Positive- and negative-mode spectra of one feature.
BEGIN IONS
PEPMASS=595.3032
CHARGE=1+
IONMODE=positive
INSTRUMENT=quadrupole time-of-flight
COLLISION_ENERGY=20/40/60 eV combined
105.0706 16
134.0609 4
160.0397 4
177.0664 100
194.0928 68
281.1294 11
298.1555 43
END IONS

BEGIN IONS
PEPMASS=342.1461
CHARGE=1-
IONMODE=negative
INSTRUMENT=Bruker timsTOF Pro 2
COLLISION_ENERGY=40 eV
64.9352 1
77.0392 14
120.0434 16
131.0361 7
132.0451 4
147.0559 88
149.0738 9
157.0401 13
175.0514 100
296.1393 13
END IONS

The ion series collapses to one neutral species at 297.1480 from 595.3032 as [2M+H]+; 297.1479 from 342.1461 as [M+HCOO]-.
1. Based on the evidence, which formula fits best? C17H19N3O2
2. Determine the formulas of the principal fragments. from the [2M+H]+ precursor, 298.1555 C17H20N3O2+; 281.1294 C17H17N2O2+; 194.0928 C9H12N3O2+; 177.0664 C9H9N2O2+; 105.0706 C8H9+
3. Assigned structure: CC(NC(=O)NCc1cccc(C(N)=O)c1)c1ccccc1
